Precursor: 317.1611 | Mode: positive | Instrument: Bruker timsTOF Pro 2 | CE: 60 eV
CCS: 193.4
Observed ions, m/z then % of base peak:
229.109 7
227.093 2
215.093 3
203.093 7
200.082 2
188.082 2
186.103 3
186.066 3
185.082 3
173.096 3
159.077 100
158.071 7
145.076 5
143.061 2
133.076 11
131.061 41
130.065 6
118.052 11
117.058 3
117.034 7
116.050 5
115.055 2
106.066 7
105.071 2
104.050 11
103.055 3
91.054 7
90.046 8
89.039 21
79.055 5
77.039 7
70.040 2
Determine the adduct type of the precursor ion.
[M+H]+
Give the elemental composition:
C16H20N4O3
Anyone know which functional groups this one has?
amide; benzene ring
Candidate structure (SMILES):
n1cnn(-c2ccc(C(=O)NC3COCC3OCC)cc2C)c1
